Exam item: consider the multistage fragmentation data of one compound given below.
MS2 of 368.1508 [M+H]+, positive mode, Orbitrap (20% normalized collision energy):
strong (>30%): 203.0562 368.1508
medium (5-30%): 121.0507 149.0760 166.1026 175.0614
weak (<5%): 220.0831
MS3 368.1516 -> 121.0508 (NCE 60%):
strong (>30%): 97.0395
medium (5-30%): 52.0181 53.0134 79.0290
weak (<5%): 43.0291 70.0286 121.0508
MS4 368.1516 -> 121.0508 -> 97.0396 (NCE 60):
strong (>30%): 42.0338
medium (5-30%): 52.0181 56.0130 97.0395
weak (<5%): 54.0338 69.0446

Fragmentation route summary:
C19H19FN5O2+ -(C14H14FNO2)-> C5H5N4+
Which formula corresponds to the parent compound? C19H18FN5O2
What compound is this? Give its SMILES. O=C(CCc1nc(-c2ncccn2)no1)N1CCCC1c1cccc(F)c1
What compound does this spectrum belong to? 1-[2-(3-fluorophenyl)pyrrolidin-1-yl]-3-[3-(pyrimidin-2-yl)-1,2,4-oxadiazol-5-yl]propan-1-one
